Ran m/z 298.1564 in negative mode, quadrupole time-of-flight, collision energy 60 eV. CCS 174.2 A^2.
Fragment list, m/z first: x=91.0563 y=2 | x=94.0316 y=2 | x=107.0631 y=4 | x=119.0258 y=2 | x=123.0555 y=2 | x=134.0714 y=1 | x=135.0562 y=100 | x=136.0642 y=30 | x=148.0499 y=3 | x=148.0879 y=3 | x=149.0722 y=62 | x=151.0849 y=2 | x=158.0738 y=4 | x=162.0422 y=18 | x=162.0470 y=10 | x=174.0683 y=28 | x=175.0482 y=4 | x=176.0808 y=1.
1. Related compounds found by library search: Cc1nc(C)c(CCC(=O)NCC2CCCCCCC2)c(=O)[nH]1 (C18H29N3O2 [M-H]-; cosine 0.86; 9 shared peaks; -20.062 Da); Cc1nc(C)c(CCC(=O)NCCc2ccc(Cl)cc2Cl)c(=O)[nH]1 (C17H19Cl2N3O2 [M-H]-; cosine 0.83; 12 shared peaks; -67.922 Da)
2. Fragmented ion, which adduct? [M-H]-
3. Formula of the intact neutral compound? C17H21N3O2
4. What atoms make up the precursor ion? C17H20N3O2-
5. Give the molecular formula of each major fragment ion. 149.0722 C8H9N2O-, 136.0642 C7H8N2O-, 135.0562 C7H7N2O-
6. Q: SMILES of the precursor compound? Cc1nc(C)c(CCC(=O)NCCc2ccccc2)c(=O)[nH]1
